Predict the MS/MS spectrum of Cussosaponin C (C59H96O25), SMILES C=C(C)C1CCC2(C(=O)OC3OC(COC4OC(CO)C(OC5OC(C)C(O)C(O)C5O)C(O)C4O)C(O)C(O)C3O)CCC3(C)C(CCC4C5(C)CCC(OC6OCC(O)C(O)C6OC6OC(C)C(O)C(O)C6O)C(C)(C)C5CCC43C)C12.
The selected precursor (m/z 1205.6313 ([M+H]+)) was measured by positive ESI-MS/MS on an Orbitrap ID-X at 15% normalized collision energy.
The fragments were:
> m=85.028 h=250
> m=111.044 h=327
> m=129.055 h=392
> m=147.065 h=324
> m=273.098 h=438
> m=279.108 h=559
> m=293.124 h=999
> m=309.119 h=596
> m=439.358 h=196
